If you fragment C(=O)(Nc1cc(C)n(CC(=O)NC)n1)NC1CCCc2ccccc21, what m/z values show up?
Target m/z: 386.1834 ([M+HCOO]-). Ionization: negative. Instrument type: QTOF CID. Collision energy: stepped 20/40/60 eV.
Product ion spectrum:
# LARGE [over 30%]
340.1786 167.0943
# MEDIUM [5 to 30%]
108.0572 193.0739 95.0491
# SMALL [up to 5%]
110.0727
